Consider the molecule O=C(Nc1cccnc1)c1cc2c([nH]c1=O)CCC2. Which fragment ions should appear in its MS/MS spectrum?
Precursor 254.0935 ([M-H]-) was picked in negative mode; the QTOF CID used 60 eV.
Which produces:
30-100% | 93.046, 132.045
5-30% | 104.051, 131.037, 134.061
Collision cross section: 158.9
